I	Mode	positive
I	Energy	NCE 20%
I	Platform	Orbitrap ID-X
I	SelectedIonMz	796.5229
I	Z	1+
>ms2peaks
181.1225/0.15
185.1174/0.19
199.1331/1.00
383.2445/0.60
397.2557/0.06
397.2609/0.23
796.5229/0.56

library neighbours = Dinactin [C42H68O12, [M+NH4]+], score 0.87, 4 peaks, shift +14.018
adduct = [M+NH4]+
formula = C43H70O12
precursor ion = C43H74NO12+
class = Macrolides and analogues
name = Trinactin
smiles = CCC1CC2CCC(O2)C(C)C(=O)OC(CC)CC2CCC(O2)C(C)C(=O)OC(CC)CC2CCC(O2)C(C)C(=O)OC(C)CC2CCC(O2)C(C)C(=O)O1
main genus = Streptomyces
